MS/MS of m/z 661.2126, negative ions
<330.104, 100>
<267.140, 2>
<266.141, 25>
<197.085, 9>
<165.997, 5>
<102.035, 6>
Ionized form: [2M-H]-
Empirical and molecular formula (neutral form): C15H17N5O2S
Interpreted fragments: 165.997 C7H4NO2S-, 102.035 C7H4N-
Give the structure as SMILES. S(=O)(=O)(c1ccccc1C#N)N1CCCC(c2n[nH]c(C)n2)C1
Instrument: Bruker timsTOF Pro 2
Energy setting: stepped 20/40/60 eV
Collision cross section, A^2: 232.9
